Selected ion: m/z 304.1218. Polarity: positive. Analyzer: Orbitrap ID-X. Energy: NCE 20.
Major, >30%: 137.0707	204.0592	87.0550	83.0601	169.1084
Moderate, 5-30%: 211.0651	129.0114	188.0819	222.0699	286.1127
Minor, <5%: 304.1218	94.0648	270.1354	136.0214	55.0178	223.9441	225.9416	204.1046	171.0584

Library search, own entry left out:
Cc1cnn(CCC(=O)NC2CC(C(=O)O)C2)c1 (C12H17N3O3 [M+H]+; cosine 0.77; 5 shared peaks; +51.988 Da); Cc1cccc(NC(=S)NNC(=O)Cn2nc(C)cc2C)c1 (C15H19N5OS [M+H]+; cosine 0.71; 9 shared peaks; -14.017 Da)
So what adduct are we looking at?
[M+H]+
Q: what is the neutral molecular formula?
C14H17N5OS
Determine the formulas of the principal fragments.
204.0592 C10H10N3S+; 137.0707 C7H9N2O+; 87.0550 C3H7N2O+
Report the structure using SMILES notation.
c1nn(CCC(=O)NNC(=S)Nc2ccccc2)cc1C
